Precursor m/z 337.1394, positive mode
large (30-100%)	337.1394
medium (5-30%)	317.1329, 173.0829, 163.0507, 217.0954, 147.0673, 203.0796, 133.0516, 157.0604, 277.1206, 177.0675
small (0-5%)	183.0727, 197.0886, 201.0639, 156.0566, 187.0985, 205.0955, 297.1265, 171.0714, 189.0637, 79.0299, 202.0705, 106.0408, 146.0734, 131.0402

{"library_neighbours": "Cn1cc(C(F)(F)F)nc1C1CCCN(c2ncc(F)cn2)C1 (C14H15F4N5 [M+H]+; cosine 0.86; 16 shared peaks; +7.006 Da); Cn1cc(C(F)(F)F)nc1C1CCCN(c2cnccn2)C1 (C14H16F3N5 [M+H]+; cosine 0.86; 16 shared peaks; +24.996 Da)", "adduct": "[M+H]+", "formula": "C15H15F3N6", "neutral_losses": "FH (hydrogen fluoride) to 317.1329", "smiles": "Cn1cc(C(F)(F)F)nc1C1CCCN(c2nccnc2C#N)C1", "name": "3-{3-[1-methyl-4-(trifluoromethyl)-1H-imidazol-2-yl]piperidin-1-yl}pyrazine-2-carbonitrile", "instrument": "Bruker timsTOF Pro 2", "collision_energy": "20/40/60 eV combined", "ccs": "169.5"}
